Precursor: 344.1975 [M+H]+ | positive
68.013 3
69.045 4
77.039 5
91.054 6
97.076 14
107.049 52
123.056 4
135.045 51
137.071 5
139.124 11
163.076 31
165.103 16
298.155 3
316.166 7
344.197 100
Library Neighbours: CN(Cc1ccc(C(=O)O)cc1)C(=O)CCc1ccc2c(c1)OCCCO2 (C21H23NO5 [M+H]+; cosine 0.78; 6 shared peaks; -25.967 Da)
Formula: C19H25N3O3
Diagnostic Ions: 91.054 = benzyl/tropylium, 77.039 = phenyl
Smiles: CCOC(=O)c1ccc(CNC(=O)c2cn(CC)nc2C(C)C)cc1
Instrument: Bruker timsTOF Pro 2
Collision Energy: 20/40/60 eV combined
Ccs: 198.9
